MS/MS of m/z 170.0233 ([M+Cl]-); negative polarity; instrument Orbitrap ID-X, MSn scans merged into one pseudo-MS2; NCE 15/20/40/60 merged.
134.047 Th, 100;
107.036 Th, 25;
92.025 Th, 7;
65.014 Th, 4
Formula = C5H5N5
Precursor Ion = C5H5ClN5-
Fragments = 134.047 C5H4N5-
Rdbe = 6
Class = Imidazopyrimidines / Purines and purine derivatives
Np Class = Alkaloids > Pseudoalkaloids
Smiles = Nc1ncnc2nc[nH]c12
Name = adenine
Reported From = Homo sapiens, Escherichia coli, among others
